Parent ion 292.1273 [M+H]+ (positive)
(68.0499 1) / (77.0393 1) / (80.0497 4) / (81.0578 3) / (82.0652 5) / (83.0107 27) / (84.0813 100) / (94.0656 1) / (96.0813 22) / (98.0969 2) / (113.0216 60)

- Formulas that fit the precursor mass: C15H18FN3S (-1.8 ppm), C12H16F3N3O2 (+1.9 ppm), C12H19F2N3OS (-5.7 ppm), C14H23ClFNS (-8.1 ppm); 22 CHNOPSFCl formulas within 10 ppm
- Empirical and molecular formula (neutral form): C12H16F3N3O2
- Peak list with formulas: 113.0216 C3H4F3O+; 96.0813 C6H10N+; 84.0813 C5H10N+; 83.0107 C2H2F3+; 82.0652 C5H8N+
- Structurally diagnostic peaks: 84.0813 = tetrahydropyridinium (piperidine type)
- Present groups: amide; piperidine; pyrazole; trifluoromethyl
- Give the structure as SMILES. C1CCN(C(=O)COCC(F)(F)F)CC1n1cccn1
- Instrument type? Bruker timsTOF Pro 2
- Which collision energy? 60 eV
- Collision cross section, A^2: 155.0
